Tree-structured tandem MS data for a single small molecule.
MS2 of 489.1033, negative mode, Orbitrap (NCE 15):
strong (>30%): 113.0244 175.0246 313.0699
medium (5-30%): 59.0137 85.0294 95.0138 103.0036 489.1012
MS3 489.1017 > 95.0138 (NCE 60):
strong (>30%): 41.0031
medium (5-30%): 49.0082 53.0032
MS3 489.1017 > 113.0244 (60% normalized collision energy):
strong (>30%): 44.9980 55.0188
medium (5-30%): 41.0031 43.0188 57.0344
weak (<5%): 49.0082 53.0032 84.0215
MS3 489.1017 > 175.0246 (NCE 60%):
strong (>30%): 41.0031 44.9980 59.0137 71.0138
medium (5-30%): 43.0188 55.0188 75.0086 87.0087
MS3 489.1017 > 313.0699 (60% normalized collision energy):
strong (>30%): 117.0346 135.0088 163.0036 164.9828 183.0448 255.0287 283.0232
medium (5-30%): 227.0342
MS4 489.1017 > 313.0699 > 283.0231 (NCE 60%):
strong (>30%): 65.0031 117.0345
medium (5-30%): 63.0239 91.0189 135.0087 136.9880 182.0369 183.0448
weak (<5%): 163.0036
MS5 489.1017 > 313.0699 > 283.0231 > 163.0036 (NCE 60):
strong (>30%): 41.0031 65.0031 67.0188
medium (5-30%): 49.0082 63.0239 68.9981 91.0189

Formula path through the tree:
C23H21O12- -(C18H18O10)-> C5H3O2-
C23H21O12- -(C18H16O9)-> C5H5O3-
C23H21O12- -(C17H14O6)-> C6H7O6-
C23H21O12- -(C6H8O6)-> C17H13O6- -(C2H6)-> C15H7O6-
Determine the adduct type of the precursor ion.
[M-H]-
Elemental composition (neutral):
C23H22O12
Likely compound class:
Phenylpropanoids and polyketides > Flavonoids > Flavonoid glycosides
Natural-product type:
Shikimates and Phenylpropanoids / Flavonoids / Flavones
Predicted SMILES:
COc1ccc(-c2cc(=O)c3c(O)c(OC)c(OC4OC(C(=O)O)C(O)C(O)C4O)cc3o2)cc1
Proposed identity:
Comanthoside B
List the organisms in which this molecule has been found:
Comanthosphace japonica
